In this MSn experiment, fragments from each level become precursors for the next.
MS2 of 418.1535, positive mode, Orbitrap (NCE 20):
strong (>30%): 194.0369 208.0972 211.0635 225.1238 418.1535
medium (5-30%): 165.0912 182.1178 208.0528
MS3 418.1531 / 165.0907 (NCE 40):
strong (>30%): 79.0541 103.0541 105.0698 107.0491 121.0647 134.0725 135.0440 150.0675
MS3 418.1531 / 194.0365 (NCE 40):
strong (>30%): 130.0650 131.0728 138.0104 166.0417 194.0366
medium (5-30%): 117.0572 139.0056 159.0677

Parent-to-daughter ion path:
C21H25ClN3O4+, minus C11H12ClN3O2 gives C10H13O2+
C21H25ClN3O4+, minus C11H16N2O3 gives C10H9ClNO+
Q: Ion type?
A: [M+H]+
Q: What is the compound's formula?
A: C21H24ClN3O4
Q: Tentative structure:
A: COc1ccc(CCNC(=O)NC2CC(=O)N(c3ccc(Cl)cc3)C2)cc1OC
